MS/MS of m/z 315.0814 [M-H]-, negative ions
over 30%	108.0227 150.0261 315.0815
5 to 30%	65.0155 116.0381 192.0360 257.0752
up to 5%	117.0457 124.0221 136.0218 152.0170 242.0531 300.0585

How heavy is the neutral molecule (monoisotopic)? 316.0882. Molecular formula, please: C16H16N2O3S. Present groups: amide, methoxy, nitrile, benzene ring, thiophene. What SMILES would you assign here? O(C)c1ccc(OCC(=O)Nc2sc(C)c(C)c2C#N)cc1. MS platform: Bruker timsTOF Pro 2. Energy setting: stepped 20/40/60 eV. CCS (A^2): 180.4.
